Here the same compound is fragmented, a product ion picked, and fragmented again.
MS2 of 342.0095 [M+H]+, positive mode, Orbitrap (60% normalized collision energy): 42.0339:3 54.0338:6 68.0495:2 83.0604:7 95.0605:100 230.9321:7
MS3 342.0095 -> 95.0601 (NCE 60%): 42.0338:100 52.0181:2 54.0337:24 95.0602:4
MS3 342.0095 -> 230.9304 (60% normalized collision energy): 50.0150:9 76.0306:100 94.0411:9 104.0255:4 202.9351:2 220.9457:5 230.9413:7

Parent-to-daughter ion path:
C12H13IN3O+ -(C7H6INO)-> C5H7N2+
C12H13IN3O+ -(C5H9N3)-> C7H4IO+
formula	C12H12IN3O
smiles	c1cc(I)cc(C(=O)NCc2cnn(C)c2)c1
name	3-iodo-N-[(1-methyl-1H-pyrazol-4-yl)methyl]benzamide
